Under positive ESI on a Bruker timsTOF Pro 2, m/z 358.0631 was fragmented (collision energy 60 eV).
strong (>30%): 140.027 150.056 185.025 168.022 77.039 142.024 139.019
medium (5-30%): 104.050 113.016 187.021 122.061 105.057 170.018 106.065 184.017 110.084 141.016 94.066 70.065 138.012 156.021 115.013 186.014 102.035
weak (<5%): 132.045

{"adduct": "[M+H]+", "neutral_mass": "357.0550", "precursor_ion": "C14H17ClN3O4S+", "fragments": "168.022 C6H6N3OS+, 150.056 C8H8NO2+, 140.027 C7H7ClN+, 104.050 C7H6N+, 77.039 C6H5+", "diagnostic_ions": "77.039 = phenyl", "formula": "C14H16ClN3O4S", "rdbe": "8", "groups": "carboxylic acid, aniline nitrogen, sulfonamide, benzene ring, imidazole, aryl chloride", "smiles": "Cc1cc(Cl)c(C(=O)O)cc1NS(=O)(=O)c1c[nH]c(C(C)C)n1"}
